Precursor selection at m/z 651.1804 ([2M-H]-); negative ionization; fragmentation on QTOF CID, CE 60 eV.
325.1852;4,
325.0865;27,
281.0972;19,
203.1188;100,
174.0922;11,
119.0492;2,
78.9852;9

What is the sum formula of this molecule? C14H18N2O5S. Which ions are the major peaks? 325.0865 C14H17N2O5S-; 203.1188 C12H15N2O-; 174.0922 C11H12NO-; 78.9852 CH3O2S-. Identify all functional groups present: carboxylic acid; amide; sulfonamide; benzene ring; piperidine. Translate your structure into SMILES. CS(=O)(=O)N1CCC(NC(=O)c2ccc(C(=O)O)cc2)CC1. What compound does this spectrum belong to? 4-[(1-methanesulfonylpiperidin-4-yl)carbamoyl]benzoic acid.
